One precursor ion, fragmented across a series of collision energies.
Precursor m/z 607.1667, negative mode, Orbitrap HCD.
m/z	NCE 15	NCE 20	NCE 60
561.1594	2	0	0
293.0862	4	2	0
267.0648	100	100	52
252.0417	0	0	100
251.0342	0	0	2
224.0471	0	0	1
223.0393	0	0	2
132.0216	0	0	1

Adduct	[M+HCOO]-
Fragments	252.0417 C15H8O4-
Formula	C27H30O13
Np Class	Shikimates and Phenylpropanoids / Isoflavonoids
Smiles	COc1ccc(-c2coc3cc(OC4OC(CO)C(O)C(O)C4OC4OCC(O)(CO)C4O)ccc3c2=O)cc1
Name	Glycyroside
Main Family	Fabaceae
